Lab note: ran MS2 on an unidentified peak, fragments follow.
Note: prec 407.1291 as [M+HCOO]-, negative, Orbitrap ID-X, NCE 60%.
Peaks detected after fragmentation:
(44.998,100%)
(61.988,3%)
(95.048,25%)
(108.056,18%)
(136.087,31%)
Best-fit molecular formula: C18H20ClFN4O
Notes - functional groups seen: amide, benzene ring, aryl fluoride, aryl chloride
Putative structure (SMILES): Cc1nnc2n1CC(C(=O)NCC1(c3ccc(F)cc3Cl)CC1)CC2
